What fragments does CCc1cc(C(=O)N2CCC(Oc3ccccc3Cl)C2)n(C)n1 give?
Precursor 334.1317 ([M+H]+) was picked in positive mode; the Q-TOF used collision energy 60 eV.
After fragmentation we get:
206.1294,13; 166.0983,85; 137.0717,100; 131.0497,4; 125.0159,22; 123.0924,38;
123.0562,8; 111.0922,11; 109.0768,60; 108.0688,4; 99.0003,13; 96.0450,9;
95.0611,17; 81.0459,9; 78.0349,5; 68.0506,4
